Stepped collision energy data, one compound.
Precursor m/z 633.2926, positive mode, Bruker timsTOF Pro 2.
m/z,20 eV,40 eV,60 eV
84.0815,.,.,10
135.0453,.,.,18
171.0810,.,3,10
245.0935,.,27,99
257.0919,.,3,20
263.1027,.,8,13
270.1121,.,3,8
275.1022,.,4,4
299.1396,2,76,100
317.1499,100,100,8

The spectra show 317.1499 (C17H21N2O4+) as the strongest signal at low energy, with 299.1396 (C17H19N2O3+) taking its place at high energy.
ADDUCT: [2M+H]+
FRAGMENTS: 317.1499 C17H21N2O4+, 299.1396 C17H19N2O3+, 263.1027 C13H15N2O4+, 257.0919 C14H13N2O3+, 245.0935 C13H13N2O3+, 135.0453 C8H7O2+, 84.0815 C5H10N+
FORMULA: C17H20N2O4
SMILES: O=C(O)c1cccc(CNC(=O)C2CC(=O)N(CC3CC3)C2)c1
